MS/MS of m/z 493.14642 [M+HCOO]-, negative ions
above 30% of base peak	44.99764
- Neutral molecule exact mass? 448.1493
- Formula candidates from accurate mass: C18H32F3O3PS2 (-0.1 ppm), C13H25ClF3N8O2P (+0.8 ppm), C20H22F2N6O2S (-2.4 ppm), C18H21F5N6S (+3.0 ppm), C25H21F5O2 (+4.6 ppm); 133 CHNOPSFCl formulas within 5 ppm
- Molecular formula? C20H22F2N6O2S
- Structure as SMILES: Cc1ccc(S(=O)(=O)N2CCN(Cc3nnnn3-c3ccc(F)c(F)c3)CC2)c(C)c1
- Instrument: Orbitrap ID-X, MSn scans merged into one pseudo-MS2
- Energy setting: merged NCE 15/20/40/60
